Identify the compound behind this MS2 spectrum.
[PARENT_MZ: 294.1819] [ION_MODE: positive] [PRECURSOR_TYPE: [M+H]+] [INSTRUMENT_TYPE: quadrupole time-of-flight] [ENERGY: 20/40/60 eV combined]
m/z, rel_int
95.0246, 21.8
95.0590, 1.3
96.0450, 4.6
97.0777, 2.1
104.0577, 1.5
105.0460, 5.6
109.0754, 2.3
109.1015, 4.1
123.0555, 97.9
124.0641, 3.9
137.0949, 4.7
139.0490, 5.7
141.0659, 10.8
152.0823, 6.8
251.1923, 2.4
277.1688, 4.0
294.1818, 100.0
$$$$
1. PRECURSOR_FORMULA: C15H24N3O3+
2. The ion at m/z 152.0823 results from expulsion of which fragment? C8H14O2
3. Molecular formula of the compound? C15H23N3O3
4. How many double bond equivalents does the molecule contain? 6
5. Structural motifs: carboxylic acid; amide; pyrazole
6. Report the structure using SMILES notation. CCn1cc(C(=O)NCC(C(=O)O)C2CCCCC2)cn1
